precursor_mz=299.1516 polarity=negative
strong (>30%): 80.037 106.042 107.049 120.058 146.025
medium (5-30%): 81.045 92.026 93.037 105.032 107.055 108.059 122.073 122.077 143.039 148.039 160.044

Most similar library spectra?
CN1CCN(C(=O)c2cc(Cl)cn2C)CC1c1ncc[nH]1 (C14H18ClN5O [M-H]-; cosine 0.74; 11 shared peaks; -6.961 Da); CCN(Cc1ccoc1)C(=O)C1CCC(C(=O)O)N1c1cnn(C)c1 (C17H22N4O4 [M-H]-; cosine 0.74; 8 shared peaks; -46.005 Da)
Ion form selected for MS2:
[M-H]-
Determine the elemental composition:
C16H20N4O2
Loss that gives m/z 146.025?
C8H15N3
Groups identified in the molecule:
amide, methoxy, tertiary amine, benzene ring, piperazine, imidazole
Structural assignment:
COc1cccc(C(=O)N2CCN(C)C(c3ncc[nH]3)C2)c1
Instrument:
Bruker timsTOF Pro 2
CE:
60 eV
CCS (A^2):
166.7
